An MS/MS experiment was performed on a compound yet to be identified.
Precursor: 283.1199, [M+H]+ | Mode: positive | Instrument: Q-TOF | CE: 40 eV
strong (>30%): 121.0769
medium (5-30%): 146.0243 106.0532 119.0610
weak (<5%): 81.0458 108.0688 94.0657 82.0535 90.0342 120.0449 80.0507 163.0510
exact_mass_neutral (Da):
282.1117
Which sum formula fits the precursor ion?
C15H15N4O2+
Fragment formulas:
146.0243 C8H4NO2+; 121.0769 C7H9N2+; 106.0532 C6H6N2+
Fragment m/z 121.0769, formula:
C7H9N2+
Neutral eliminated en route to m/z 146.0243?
C7H11N3
So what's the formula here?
C15H14N4O2
What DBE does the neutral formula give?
11
Groups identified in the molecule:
amide; pyridine; pyrrolidine; furan; imidazole
State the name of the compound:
2-(1-{furo[3,2-b]pyridine-2-carbonyl}pyrrolidin-2-yl)-1H-imidazole
Please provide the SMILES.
O=C(c1cc2ncccc2o1)N1CCCC1c1ncc[nH]1
